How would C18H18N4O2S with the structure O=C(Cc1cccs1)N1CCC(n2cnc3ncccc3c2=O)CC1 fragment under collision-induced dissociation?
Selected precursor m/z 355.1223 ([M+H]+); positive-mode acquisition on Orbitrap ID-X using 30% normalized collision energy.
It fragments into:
{82.0650 (11) C5H8N+, 84.0807 (88) C5H10N+, 97.0107 (3) C5H5S+, 110.0600 (12) C6H8NO+, 126.0372 (4) C6H8NS+, 138.0373 (23) C7H8NS+, 148.0506 (100) C7H6N3O+, 154.0322 (5) C7H8NOS+, 166.0324 (18) C8H8NOS+, 206.0639 (7) C11H12NOS+, 208.0794 (89) C11H14NOS+, 355.1231 (5) C18H19N4O2S+}
